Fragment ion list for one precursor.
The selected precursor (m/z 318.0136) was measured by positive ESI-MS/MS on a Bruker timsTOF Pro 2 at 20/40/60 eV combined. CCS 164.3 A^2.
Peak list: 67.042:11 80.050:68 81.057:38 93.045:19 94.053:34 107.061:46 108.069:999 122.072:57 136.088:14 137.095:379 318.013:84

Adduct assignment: [M+H]+
Precursor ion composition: C11H13ClN3O2S2+
Key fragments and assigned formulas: 122.072 C6H8N3+, 108.069 C6H8N2+, 107.061 C6H7N2+, 94.053 C5H6N2+, 80.050 C5H6N+
Which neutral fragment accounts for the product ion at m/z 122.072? C5H5ClO2S2
Molecular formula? C11H12ClN3O2S2
What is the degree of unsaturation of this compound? 7
Anyone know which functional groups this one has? aniline nitrogen, sulfonamide, pyridine, thiophene, aryl chloride
Enter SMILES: CN(C)c1ncccc1NS(=O)(=O)c1ccc(Cl)s1
